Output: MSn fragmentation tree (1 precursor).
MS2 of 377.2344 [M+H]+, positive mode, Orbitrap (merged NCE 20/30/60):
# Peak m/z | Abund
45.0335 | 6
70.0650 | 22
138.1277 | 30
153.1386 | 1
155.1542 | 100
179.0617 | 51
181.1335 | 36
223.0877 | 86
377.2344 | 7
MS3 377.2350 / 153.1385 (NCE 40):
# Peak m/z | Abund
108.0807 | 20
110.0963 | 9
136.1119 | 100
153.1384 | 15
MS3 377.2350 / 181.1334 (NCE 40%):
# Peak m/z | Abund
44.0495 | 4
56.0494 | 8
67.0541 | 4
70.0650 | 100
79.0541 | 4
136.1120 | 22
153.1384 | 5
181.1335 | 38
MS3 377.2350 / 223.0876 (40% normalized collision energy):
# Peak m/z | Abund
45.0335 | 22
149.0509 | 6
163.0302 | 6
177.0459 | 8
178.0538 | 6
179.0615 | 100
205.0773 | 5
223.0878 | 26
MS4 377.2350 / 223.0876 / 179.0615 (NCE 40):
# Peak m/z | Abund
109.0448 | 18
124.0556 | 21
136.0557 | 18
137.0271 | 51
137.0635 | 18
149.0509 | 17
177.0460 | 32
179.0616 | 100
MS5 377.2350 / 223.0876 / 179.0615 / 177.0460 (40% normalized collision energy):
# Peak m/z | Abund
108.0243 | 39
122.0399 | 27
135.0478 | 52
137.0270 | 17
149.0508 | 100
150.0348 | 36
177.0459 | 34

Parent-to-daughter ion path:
C20H30FN4O2+, minus C11H13FN2O2 gives C9H17N2+
C20H30FN4O2+, minus C10H13FN2O gives C10H17N2O+
C20H30FN4O2+, minus C9H18N2 gives C11H12FN2O2+, minus C2H4O gives C9H8FN2O+, minus H2 gives C9H6FN2O+
- Deduce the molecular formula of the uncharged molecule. C20H29FN4O2
- Propose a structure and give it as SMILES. O=C(Nc1cc(F)cc(N2CCOCC2)c1)N1CCC(C2CCCN2)CC1
